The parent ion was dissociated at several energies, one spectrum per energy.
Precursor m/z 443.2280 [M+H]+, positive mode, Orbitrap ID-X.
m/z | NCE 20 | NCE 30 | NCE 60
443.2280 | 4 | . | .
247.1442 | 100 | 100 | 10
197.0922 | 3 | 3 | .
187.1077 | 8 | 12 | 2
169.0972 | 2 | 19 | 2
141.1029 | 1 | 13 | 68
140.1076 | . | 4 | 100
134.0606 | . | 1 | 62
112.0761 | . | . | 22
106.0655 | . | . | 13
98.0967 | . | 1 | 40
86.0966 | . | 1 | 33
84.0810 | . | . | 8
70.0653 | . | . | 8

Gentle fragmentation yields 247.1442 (C14H19N2O2+) as the main ion, while stronger fragmentation makes 140.1076 (C8H14NO+) the main ion.
{"formula": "C23H30N4O5", "smiles": "CCC1(CC)NC(=O)N(CC(=O)N2CC(C(=O)N3CCCCC3)Oc3ccccc32)C1=O"}
